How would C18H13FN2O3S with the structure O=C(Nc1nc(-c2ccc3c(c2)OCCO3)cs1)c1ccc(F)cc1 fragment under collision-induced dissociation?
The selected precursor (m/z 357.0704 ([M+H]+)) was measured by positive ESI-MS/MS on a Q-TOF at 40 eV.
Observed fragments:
**big peaks [above 30% of base peak]** 123.024 [C7H4FO+]
**mid-size peaks [5-30%]** 95.029 [C6H4F+]
**small peaks [below 5%]** 339.061 [C18H12FN2O2S+]
CCS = 184.5
